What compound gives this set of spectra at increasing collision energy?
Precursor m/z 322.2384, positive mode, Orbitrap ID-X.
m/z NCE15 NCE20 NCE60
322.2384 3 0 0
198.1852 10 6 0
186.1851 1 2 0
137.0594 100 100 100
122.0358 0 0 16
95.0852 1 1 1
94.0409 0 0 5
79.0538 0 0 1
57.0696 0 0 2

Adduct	[M+H]+
Fragments	198.1852 C12H24NO+; 137.0594 C8H9O2+; 122.0358 C7H6O2+
Formula	C19H31NO3
Smiles	COc1cc(CNC(=O)CCCCCCCC(C)C)ccc1O
Name	homodihydrocapsaicin
Reported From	Capsicum annuum
